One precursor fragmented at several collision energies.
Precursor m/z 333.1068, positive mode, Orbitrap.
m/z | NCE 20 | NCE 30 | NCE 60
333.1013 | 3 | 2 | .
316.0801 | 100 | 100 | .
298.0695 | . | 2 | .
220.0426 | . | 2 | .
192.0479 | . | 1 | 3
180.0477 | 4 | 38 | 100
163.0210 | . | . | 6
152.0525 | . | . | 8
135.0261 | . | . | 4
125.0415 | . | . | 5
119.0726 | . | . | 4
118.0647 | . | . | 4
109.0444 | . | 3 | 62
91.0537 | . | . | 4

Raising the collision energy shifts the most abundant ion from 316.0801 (C17H15FNO2S+) to 180.0477 (C9H10NOS+).
1. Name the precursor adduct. [M+H]+
2. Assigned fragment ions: 316.0801 C17H15FNO2S+; 180.0477 C9H10NOS+; 109.0444 C7H6F+
3. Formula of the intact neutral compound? C17H17FN2O2S
4. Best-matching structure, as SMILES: s1c2c(c(C(N)=O)c1NC(=O)Cc1ccc(F)cc1)CCCC2
